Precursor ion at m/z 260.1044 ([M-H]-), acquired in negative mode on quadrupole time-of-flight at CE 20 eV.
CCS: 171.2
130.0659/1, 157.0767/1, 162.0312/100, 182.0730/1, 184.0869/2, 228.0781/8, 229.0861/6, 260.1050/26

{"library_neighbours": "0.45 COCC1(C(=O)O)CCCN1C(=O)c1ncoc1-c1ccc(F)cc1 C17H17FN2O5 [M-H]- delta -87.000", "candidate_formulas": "C13H15N3O3 (+1.3 ppm), C7H16N7O2P (+5.2 ppm), C11H12FN7 (-8.2 ppm); 15 CHNOPSFCl formulas within 10 ppm", "formula": "C13H15N3O3", "smiles": "COCC(C)=CCn1c(-c2ccncc2)noc1=O"}
